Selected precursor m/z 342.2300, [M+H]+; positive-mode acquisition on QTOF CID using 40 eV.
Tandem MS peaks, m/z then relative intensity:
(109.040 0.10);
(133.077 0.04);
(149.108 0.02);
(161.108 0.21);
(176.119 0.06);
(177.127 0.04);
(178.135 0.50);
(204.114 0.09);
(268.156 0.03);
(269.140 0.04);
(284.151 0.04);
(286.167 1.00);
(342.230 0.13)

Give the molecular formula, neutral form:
C19H27N5O
Write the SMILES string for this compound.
c1c(C(=O)NCc2ccnc(N3CCCC3)c2)nn(C(C)(C)C)c1C
Can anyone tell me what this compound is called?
1-tert-butyl-5-methyl-N-{[2-(pyrrolidin-1-yl)pyridin-4-yl]methyl}-1H-pyrazole-3-carboxamide
